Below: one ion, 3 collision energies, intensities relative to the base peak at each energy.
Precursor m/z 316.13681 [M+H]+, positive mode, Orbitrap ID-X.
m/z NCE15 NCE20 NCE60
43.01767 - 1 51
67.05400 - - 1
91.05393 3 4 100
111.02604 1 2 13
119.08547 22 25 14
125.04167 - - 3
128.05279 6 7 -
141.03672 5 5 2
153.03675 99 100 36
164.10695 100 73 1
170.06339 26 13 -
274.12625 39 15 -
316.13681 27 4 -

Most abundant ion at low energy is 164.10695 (C10H14NO+); at high energy it is 91.05393 (C7H7+).
Question: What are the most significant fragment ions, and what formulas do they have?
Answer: 274.12625 C16H20NOS+, 170.06339 C8H12NOS+, 164.10695 C10H14NO+, 153.03675 C8H9OS+, 119.08547 C9H11+, 111.02604 C6H7S+, 91.05393 C7H7+, 43.01767 C2H3O+
Question: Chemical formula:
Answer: C18H21NO2S
Question: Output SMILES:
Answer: CCC(C(=O)NCCc1ccc(C(C)=O)s1)c1ccccc1
Question: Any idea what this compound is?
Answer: N-(2-(5-acetylthiophen-2-yl)ethyl)-2-phenylbutanamide
